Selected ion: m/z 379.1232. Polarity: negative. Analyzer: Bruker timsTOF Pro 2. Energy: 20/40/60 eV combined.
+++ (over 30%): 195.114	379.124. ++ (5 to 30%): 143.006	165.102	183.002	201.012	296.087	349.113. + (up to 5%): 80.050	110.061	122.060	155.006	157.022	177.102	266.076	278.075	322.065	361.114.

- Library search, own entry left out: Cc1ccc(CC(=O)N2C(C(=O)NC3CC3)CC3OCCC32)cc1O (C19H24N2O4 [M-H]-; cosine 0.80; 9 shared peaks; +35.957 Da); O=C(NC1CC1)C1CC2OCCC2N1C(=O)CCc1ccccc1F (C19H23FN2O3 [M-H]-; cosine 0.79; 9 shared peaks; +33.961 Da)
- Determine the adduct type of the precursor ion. [M-H]-
- Proposed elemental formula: C19H22ClFN2O3
- Main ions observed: 349.113 C18H19ClFN2O2-, 296.087 C15H16ClFNO2-, 195.114 C10H15N2O2-, 183.002 C9H5ClFO-, 165.102 C9H13N2O-, 155.006 C8H5ClF-, 143.006 C7H5ClF-, 80.050 C5H6N-
- Groups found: amide, benzene ring, pyrrolidine, aryl fluoride, aryl chloride
- What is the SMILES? C1(C(=O)NC2CC2)CC2OCCC2N1C(=O)CCc1ccc(Cl)c(F)c1
